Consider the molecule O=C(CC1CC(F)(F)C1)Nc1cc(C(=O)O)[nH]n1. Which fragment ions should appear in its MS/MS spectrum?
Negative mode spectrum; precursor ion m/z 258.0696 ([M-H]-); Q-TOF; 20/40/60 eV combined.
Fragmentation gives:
strong (>30%): 173.0540
medium (5-30%): 258.0704 [C10H10F2N3O3-] 214.0806 [C9H10F2N3O-] 153.0474 82.0412 [C3H4N3-] 111.0252 [C6H4FO-] 91.0190 [C6H3O-] 109.0407 [C5H5N2O-]
CCS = 152.4
